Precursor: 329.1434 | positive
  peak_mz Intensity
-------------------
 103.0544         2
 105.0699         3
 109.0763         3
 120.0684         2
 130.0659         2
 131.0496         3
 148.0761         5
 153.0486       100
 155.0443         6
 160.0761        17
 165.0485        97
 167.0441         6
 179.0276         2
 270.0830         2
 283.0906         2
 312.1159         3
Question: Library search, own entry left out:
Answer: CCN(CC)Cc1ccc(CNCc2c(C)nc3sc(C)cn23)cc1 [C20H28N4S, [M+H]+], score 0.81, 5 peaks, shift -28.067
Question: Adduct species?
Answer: [M+H]+
Question: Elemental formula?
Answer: C17H20N4OS
Question: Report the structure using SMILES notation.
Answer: c1(CCNCc2c(C)nc3sc(C)cn23)cccc(C(N)=O)c1
Question: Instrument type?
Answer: Bruker timsTOF Pro 2
Question: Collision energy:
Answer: 40 eV
Question: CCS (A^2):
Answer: 164.8
